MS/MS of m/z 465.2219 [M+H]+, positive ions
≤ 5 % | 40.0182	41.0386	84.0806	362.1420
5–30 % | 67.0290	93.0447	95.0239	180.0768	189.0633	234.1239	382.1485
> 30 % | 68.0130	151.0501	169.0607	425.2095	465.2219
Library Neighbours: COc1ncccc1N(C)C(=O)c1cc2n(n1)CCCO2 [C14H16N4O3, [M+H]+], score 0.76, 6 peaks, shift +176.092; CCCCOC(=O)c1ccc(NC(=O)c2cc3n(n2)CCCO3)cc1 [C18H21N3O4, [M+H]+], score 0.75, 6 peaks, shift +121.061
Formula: C22H27F3N6O2
Precursor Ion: C22H28F3N6O2+
Groups: amide; tertiary amine; pyridine; piperidine; piperazine; pyrazole; trifluoromethyl
Smiles: O=C(c1cc2n(n1)CCCO2)N1CCC(N2CCN(c3ccc(C(F)(F)F)cn3)CC2)CC1
Instrument: Orbitrap ID-X, MSn scans merged into one pseudo-MS2
Collision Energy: stepped or merged NCE 20/30/40/60
